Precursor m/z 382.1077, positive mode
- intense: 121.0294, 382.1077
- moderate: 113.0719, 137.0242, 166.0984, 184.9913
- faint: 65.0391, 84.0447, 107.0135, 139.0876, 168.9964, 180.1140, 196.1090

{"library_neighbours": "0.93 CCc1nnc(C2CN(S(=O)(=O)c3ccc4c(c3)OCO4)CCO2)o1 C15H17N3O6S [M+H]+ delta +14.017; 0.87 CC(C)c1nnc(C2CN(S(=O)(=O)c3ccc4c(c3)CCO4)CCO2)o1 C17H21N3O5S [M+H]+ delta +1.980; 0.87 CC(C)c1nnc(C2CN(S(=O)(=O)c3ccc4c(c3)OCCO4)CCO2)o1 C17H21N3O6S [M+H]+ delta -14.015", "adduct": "[M+H]+", "neutral_mass": "381.0995", "candidate_formulas": "C15H17FN5O4P (+0.5 ppm), C24H15NO4 (+0.8 ppm), C16H19N3O6S (+2.5 ppm), C14H22ClFN3O4P (-4.3 ppm), C12H18F6N3O2P (-9.6 ppm); 141 CHNOPSFCl formulas within 10 ppm", "formula": "C16H19N3O6S", "precursor_ion": "C16H20N3O6S+", "smiles": "CC(C)c1nnc(C2CN(S(=O)(=O)c3ccc4c(c3)OCO4)CCO2)o1", "instrument": "Bruker timsTOF Pro 2", "collision_energy": "stepped 20/40/60 eV", "ccs": "185.2"}
